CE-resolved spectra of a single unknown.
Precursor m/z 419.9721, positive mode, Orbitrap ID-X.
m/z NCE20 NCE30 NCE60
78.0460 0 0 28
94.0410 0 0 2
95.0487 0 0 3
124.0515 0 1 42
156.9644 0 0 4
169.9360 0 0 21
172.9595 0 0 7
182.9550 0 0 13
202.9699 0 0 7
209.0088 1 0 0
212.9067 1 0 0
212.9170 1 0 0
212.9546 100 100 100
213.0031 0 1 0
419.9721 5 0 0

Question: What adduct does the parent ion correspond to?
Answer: [M+H-H2O]+
Question: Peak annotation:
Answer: 212.9546 C8H6BrO2+; 78.0460 C6H6+
Question: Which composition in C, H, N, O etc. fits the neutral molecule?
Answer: C18H16BrNO3S2
Question: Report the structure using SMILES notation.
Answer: COc1ccc(Br)c(C(=O)NCC(O)(c2ccsc2)c2cccs2)c1
